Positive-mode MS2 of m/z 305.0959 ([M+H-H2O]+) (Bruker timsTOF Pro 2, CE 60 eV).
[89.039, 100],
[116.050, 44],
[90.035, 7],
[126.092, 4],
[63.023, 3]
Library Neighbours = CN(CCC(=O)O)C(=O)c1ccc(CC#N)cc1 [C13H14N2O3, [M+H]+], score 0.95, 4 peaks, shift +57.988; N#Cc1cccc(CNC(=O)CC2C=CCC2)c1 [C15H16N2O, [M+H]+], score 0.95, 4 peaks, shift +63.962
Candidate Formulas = C15H18N2O4S (+1.4 ppm), C10H21F3N2O2S2 (-1.4 ppm), C18H17F3S (-3.5 ppm), C9H21Cl2FN4O3 (+5.3 ppm); 68 CHNOPSFCl formulas within 10 ppm
Formula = C15H18N2O4S
Smiles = Cc1ccc(C#N)cc1S(=O)(=O)N1CCCC1CCC(=O)O
